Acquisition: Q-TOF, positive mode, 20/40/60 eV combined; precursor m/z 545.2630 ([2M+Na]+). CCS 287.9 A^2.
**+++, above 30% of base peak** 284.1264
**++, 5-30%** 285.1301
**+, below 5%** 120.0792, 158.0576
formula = C15H19NO3
fragments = 284.1264 C15H19NNaO3+, 120.0792 C6H11NNa+
rdbe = 7
smiles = Cc1ccccc1C(=O)NC1(C(=O)O)CCCCC1
